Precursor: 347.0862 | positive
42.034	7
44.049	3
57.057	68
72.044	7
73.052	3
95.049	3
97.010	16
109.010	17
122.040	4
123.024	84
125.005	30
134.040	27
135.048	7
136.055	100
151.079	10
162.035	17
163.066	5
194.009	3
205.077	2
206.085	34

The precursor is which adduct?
[M+H]+
What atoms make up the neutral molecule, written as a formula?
C17H15FN2O3S
SMILES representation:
CN(C)c1oc(-c2ccccc2F)nc1S(=O)(=O)c1ccccc1
What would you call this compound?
4-(benzenesulfonyl)-2-(2-fluorophenyl)-N,N-dimethyl-1,3-oxazol-5-amine
Instrument:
Orbitrap ID-X
CE:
60% (normalized)
